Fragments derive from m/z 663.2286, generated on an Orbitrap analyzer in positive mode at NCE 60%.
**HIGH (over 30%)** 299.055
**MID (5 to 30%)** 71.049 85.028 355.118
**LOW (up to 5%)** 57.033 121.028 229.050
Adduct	[M+H]+
Formula	C32H38O15
Smiles	CC(C)=CCc1c(OC2OC(CO)C(O)C(O)C2O)cc(O)c2c(=O)c(OC3OC(C)C(O)C(O)C3O)c(-c3ccc(O)cc3)oc12
Name	Epimedoside A
Main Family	Berberidaceae
